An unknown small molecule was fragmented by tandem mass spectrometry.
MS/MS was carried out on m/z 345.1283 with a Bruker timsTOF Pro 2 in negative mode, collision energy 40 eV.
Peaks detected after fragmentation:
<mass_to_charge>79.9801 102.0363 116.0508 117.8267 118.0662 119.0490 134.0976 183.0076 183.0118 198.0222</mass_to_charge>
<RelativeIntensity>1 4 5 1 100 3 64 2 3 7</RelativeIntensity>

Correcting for [M-H]-, the parent compound comes out at 345.1283 + 1.0073 = 346.1356 Da.
Of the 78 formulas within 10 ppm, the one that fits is C18H22N2O3S (+1.3 ppm, RDBE 9).
Peak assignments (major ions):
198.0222 C8H8NO3S-, loss of C10H13N
134.0976 C9H12N-, loss of C9H9NO3S
118.0662 C8H8N-, loss of C10H13NO3S
116.0508 C8H6N-, loss of C10H15NO3S
102.0363 C7H4N-, loss of C11H17NO3S
Portions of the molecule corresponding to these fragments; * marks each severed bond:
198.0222 *NS(=O)(=O)c1ccc2c(c1)CCO2
134.0976 *C(c1cccnc1)C(C)C
102.0363 *CC(*)c1cccnc1
In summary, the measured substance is CC(C)C(CNS(=O)(=O)c1ccc2c(c1)CCO2)c1cccnc1, of composition C18H22N2O3S.
Alternative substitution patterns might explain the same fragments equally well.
